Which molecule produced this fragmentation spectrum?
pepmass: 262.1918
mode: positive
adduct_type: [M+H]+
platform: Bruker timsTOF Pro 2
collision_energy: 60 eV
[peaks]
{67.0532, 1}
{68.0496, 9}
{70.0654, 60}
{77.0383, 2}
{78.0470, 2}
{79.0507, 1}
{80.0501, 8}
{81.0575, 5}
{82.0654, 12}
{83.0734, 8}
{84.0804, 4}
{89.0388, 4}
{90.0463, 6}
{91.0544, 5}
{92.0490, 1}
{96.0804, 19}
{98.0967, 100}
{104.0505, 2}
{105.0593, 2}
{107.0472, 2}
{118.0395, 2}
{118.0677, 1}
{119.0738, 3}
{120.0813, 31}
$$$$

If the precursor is [M+H]+, then M = 262.1918 - 1.0073 = 261.1845 Da.
Mass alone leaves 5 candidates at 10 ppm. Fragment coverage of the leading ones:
C15H23N3O +1.6 ppm, 99%
C12H24FN3O2 -2.8 ppm, 84%
C8H20FN9 +7.5 ppm, 83%
Consensus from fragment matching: C15H23N3O (+1.6 ppm error, RDBE 6).
Reading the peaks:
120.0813 C8H10N+, loss of C7H14N2O
98.0967 C6H12N+, loss of C9H12N2O
96.0804 C6H10N+, loss of C9H14N2O
82.0654 C5H8N+, loss of C10H16N2O
70.0654 C4H8N+, loss of C11H16N2O; pyrrolinium (proline/pyrrolidine immonium)
Annotation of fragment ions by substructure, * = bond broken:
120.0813 *CNCc1ccc(*)cc1
98.0967 *CC1CCCN1C
96.0804 *CC1CCCN1C
82.0654 *C1CCCN1C
Answer: C15H23N3O, c1cc(CNCC2CCCN2C)ccc1C(=O)NC
